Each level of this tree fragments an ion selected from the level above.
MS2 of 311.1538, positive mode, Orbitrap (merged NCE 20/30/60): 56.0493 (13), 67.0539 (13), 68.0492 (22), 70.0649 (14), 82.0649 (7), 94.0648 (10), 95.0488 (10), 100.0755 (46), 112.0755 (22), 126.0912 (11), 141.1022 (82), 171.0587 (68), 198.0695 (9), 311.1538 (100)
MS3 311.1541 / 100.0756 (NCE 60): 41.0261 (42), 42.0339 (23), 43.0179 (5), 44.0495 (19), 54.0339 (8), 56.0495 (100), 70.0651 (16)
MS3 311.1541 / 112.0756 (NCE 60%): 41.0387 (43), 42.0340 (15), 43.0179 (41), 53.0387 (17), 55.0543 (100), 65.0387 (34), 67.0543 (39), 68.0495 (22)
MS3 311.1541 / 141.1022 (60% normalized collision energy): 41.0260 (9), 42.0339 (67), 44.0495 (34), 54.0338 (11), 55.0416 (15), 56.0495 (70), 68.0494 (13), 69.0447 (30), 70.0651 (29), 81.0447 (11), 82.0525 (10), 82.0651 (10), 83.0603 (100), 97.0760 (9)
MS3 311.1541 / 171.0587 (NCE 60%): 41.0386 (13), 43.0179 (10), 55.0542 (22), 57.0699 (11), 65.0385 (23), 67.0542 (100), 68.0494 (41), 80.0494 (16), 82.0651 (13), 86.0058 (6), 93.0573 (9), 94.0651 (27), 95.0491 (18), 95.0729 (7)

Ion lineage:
C14H23N4O2S+, minus C9H13N3OS gives C5H10NO+
C14H23N4O2S+, minus C8H13N3OS gives C6H10NO+
C14H23N4O2S+, minus C7H10N2OS gives C7H13N2O+
C14H23N4O2S+, minus C7H12N2O gives C7H11N2OS+
{"adduct": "[M+H]+", "formula": "C14H22N4O2S", "name": "4-{1-[3-(oxan-4-yl)-1,2,4-thiadiazol-5-yl]azetidin-3-yl}morpholine", "smiles": "C1CC(c2nsc(N3CC(N4CCOCC4)C3)n2)CCO1"}
